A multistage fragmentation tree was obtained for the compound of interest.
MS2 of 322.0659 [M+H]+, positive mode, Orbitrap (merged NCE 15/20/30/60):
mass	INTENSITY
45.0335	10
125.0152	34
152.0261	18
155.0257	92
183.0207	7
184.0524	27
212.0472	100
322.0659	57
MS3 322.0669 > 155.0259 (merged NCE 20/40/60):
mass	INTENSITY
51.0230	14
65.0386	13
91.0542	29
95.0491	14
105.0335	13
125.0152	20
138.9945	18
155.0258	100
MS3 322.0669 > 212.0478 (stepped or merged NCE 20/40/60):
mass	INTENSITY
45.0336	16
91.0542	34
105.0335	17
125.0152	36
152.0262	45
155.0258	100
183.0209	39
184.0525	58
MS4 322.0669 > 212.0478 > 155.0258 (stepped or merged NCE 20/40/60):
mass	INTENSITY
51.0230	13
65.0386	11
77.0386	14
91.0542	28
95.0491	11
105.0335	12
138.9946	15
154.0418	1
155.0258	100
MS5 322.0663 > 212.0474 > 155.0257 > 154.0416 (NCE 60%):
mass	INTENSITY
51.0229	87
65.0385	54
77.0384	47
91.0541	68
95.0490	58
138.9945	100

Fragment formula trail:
C16H17ClNO2S+ -(C8H9NOS)-> C8H8ClO+
C16H17ClNO2S+ -(C6H6S)-> C10H11ClNO2+ -(C2H3NO)-> C8H8ClO+
Top-ranked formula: C16H16ClNO2S. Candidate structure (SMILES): COC(=O)C(c1ccccc1Cl)N1CCc2sccc2C1. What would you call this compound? clopidogrel.
